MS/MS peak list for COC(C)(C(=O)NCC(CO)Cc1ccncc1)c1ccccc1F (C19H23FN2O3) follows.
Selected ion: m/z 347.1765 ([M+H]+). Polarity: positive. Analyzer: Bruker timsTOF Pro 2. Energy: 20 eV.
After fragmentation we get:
0-5% at m/z 132.0819 149.1082 150.0922 329.1667 [C19H22FN2O2+].
5-30% at m/z 287.1561 [C17H20FN2O+] 297.1404 [C18H18FN2O+].
30-100% at m/z 315.1512 [C18H20FN2O2+] 347.1771 [C19H24FN2O3+].
